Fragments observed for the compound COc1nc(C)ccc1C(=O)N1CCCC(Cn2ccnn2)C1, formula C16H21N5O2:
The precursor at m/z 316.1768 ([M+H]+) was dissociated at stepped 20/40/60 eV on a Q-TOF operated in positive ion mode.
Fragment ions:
Big peaks [above 30% of base peak] at m/z 150.0557 [C8H8NO2+].
Mid-size peaks [5-30%] at m/z 92.0501 [C6H6N+], 120.0450 [C7H6NO+], 316.1776 [C16H22N5O2+].
Small peaks [below 5%] at m/z 94.0658 [C6H8N+], 136.0401 [C7H6NO2+], 233.1293 [C13H17N2O2+], 247.1449 [C14H19N2O2+].
Ion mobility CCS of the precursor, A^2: 166.5
